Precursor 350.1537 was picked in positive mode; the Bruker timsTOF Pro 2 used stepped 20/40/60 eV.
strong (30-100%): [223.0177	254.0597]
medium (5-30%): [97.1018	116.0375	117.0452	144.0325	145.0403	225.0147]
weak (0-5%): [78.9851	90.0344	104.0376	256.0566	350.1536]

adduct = [M+H]+
neutral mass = 349.1460
precursor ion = C17H24N3O3S+
fragments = 254.0597 C10H12N3O3S+; 145.0403 C8H5N2O+; 144.0325 C8H4N2O+; 117.0452 C7H5N2+; 116.0375 C7H4N2+; 97.1018 C7H13+
formula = C17H23N3O3S
rdbe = 8
groups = amide; pyridine; imidazole
smiles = CC1CCCCC1N(C)C(=O)c1nc(S(C)(=O)=O)n2ccccc12
